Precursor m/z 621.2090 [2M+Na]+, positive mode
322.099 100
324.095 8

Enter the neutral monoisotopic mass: 299.1092
Provide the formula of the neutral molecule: C16H17N3OS
Which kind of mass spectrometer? Bruker timsTOF Pro 2
Which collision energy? 40 eV
CCS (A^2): 250.6
